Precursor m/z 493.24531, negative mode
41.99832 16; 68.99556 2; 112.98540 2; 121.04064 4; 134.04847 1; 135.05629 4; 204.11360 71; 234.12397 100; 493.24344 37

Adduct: [M-H]-
Formula: C27H34N4O5
Precursor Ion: C27H33N4O5-
Diagnostic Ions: 41.99832 = cyanate
Groups: amide, ketone, methoxy, tertiary amine, benzene ring, piperidine, pyrimidine
Smiles: COc1ccc(C(=O)C2CCN(CC(=O)N(Cc3nc4c(c(=O)[nH]3)COCC4)CC3CC3)CC2)cc1
Name: NVP-TNKS656
Instrument: Orbitrap ID-X, MSn scans merged into one pseudo-MS2
Collision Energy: stepped or merged NCE 20/40/45/60
